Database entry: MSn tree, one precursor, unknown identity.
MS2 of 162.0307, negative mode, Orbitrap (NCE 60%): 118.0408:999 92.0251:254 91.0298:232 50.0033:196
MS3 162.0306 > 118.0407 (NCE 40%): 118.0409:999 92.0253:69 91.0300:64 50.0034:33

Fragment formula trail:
C7H4N3O2- -(CO2)-> C6H4N3-
How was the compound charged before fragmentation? [M-H]-. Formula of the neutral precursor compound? C7H5N3O2. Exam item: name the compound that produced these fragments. 7H-PYRROLO[2,3-D]PYRIMIDINE-4-CARBOXYLIC ACID. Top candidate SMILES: O=C(O)c1ncnc2[nH]ccc12.
